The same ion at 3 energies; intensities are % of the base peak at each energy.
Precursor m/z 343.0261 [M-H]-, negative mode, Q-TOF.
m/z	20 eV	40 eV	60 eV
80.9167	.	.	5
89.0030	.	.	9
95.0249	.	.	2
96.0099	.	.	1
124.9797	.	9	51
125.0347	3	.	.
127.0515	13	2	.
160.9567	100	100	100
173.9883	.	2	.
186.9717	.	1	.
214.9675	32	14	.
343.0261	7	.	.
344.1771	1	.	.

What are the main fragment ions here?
214.9675 C9H5Cl2O2-; 160.9567 C6H3Cl2O-; 127.0515 C5H7N2O2-; 124.9797 C6H2ClO-
Formula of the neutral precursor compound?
C14H14Cl2N2O4
What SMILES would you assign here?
C1(=O)NCC2(CN(C(=O)C(C)Oc3ccc(Cl)cc3Cl)C2)O1
